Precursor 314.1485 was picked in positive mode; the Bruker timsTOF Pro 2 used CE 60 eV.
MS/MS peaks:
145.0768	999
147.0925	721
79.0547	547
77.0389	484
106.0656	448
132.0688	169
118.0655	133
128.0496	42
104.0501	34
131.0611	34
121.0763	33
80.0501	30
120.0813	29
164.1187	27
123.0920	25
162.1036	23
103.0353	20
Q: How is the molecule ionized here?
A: [M+H]+
Q: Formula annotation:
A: C15H18F3N3O
Q: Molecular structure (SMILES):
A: Cc1ncc2c(n1)CCCC2NC(=O)CC1(C(F)(F)F)CC1
